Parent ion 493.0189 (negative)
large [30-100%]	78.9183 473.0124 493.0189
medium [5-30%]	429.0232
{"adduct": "[M-H]-", "formula": "C24H16BrFN2O4", "precursor_ion": "C24H15BrFN2O4-", "fragments": "473.0124 C24H14BrN2O4-; 429.0232 C23H14BrN2O2-; 78.9183 Br-", "diagnostic_ions": "78.9183 = bromide", "smiles": "O=C(O)Cc1ccc2oc(-c3ccc(NC(=O)C=Cc4ccc(Br)cc4)c(F)c3)nc2c1", "instrument": "Orbitrap ID-X", "collision_energy": "NCE 20%"}
